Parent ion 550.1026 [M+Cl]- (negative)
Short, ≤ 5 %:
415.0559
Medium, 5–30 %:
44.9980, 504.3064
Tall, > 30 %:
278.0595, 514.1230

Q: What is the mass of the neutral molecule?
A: 515.1326
Q: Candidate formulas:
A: C25H23F2N3O5S (+1.1 ppm), C20H18F5N7O4 (-1.6 ppm), C15H29F3N3O9PS (+3.4 ppm), C15H28Cl2F4N7O2P (-4.5 ppm); 230 CHNOPSFCl formulas within 5 ppm
Q: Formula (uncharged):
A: C25H23F2N3O5S
Q: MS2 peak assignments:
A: 514.1230 C25H22F2N3O5S-
Q: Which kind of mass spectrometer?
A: Orbitrap ID-X
Q: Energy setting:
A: NCE 20
